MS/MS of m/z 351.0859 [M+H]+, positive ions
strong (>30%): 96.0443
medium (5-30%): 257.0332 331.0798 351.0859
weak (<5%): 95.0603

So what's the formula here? C16H10F4N4O. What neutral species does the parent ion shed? FH (hydrogen fluoride) to 331.0798. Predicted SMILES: O=C(Nc1ccncc1)c1cnn(-c2ccccc2F)c1C(F)(F)F. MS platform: Orbitrap ID-X. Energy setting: NCE 30%.
